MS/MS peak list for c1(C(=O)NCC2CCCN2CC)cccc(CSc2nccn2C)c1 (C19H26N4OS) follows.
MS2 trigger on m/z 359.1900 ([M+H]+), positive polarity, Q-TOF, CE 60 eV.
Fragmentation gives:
```
70.065   8
84.081   31
90.046   31
98.097   100
112.112   79
118.042   23
121.011   10
149.006   11
```
Collision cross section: 185.0
